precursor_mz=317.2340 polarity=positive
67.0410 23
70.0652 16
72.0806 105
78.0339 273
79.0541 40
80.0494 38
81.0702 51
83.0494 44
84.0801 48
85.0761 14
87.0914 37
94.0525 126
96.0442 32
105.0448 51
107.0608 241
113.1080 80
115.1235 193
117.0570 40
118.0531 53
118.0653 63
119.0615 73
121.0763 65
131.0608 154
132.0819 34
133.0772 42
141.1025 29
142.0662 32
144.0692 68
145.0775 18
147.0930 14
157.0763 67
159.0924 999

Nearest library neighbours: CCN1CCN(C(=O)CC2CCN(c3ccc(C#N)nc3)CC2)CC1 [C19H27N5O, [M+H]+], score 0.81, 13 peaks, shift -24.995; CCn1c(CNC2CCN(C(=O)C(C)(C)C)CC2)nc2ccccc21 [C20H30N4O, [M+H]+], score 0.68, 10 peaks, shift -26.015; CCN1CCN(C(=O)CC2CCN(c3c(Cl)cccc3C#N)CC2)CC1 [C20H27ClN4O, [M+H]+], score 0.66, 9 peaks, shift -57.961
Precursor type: [M+H]+
Top-ranked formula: C18H28N4O
Product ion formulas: 159.0924 C10H11N2+; 131.0608 C8H7N2+; 115.1235 C6H15N2+; 107.0608 C6H7N2+; 78.0339 C5H4N+
Give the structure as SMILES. CCN1CCN(C(=O)CC2CCN(c3ccccn3)CC2)CC1
Instrument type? Bruker timsTOF Pro 2
CE: 60 eV
CCS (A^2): 177.5
